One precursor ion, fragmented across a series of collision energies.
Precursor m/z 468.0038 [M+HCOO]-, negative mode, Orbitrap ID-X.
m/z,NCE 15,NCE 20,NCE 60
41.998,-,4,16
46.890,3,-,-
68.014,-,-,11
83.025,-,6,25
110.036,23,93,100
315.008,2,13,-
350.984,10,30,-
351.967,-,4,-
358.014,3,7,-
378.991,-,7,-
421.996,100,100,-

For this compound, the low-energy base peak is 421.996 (C17H11Cl3N5O2-) and the high-energy base peak is 110.036 (C4H4N3O-).
{"fragments": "421.996 C17H11Cl3N5O2-; 350.984 C17H5Cl2N4O-; 110.036 C4H4N3O-; 41.998 CNO-", "formula": "C17H12Cl3N5O2", "name": "Carboxyamidotriazole", "smiles": "NC(=O)c1nnn(Cc2cc(Cl)c(C(=O)c3ccc(Cl)cc3)c(Cl)c2)c1N"}
